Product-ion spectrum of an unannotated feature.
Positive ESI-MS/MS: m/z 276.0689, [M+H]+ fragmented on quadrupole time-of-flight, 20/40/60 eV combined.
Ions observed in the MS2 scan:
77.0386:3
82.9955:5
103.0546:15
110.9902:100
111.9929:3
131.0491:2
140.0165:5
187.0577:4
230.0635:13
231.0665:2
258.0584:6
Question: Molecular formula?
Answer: C14H13NO3S
Question: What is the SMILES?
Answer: O=C(NCC(C(=O)O)c1ccccc1)c1cccs1
Question: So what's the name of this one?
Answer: 2-phenyl-3-[(thiophen-2-yl)formamido]propanoic acid
